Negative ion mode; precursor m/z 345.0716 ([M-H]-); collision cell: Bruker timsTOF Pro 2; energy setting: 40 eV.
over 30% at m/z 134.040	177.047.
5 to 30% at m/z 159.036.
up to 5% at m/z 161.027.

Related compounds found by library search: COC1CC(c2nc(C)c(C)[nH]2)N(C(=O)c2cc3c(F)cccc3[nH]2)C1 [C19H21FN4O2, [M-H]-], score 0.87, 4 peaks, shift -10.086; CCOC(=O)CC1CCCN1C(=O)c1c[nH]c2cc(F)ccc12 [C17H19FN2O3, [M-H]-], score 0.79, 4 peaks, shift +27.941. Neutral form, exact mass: 346.0787. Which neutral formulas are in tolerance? C15H9F3N6O (-0.3 ppm), C17H15FN2O3S (+0.4 ppm), C11H20ClFN2O5S (+6.7 ppm), C14H17Cl2FN4O (+7.3 ppm), C9H12ClFN10O2 (-8.2 ppm); 109 CHNOPSFCl formulas within 10 ppm. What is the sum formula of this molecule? C17H15FN2O3S. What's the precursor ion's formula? C17H14FN2O3S-. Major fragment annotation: 177.047 C9H6FN2O-, 159.036 C9H4FN2-, 134.040 C8H5FN-. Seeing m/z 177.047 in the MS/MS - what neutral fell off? C8H8O2S. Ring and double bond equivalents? 11. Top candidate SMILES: COC(=O)CC(NC(=O)c1c[nH]c2ccc(F)cc12)c1cccs1.
